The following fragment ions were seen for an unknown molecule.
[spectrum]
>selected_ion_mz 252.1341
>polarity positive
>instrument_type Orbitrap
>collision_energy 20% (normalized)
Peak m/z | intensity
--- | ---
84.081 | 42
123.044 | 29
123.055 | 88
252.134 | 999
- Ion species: [M+H]+
- Which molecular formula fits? C12H17N3O3
- Canonical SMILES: Cc1cc(C(=O)N2CCCCC2C(=O)O)n(C)n1
